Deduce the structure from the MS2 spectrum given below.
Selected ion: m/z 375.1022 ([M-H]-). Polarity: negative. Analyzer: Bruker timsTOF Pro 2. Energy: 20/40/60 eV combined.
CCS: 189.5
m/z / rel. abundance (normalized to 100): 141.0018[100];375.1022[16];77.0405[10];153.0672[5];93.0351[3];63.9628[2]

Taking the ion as [M-H]-, the neutral mass is 375.1022 + 1.0073 = 376.1095 Da.
Of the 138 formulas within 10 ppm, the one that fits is C18H20N2O5S (+0.5 ppm, RDBE 10).
What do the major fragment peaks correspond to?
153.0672 C7H9N2O2-, loss of C11H10O3S
141.0018 C6H5O2S-, loss of C12H14N2O3
77.0405 C6H5-, loss of C12H14N2O5S
Rough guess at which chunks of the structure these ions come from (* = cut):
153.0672 *C(=O)NC1CCCC1C(N)=O
141.0018 *S(=O)(=O)c1ccccc1
77.0405 *c1ccccc1
The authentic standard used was 5-[(benzenesulfonyl)methyl]-N-(2-carbamoylcyclopentyl)furan-2-carboxamide, C18H20N2O5S, SMILES C1CCC(C(N)=O)C1NC(=O)c1ccc(CS(=O)(=O)c2ccccc2)o1.
